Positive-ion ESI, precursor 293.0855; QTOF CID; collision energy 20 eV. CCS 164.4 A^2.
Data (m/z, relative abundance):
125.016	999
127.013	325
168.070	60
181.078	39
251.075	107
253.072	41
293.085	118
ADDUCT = [M+H]+
FORMULA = C15H14ClFN2O
SMILES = CC(=O)Nc1cc(NCc2ccccc2Cl)ccc1F
NAME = N-(5-{[(2-chlorophenyl)methyl]amino}-2-fluorophenyl)acetamide
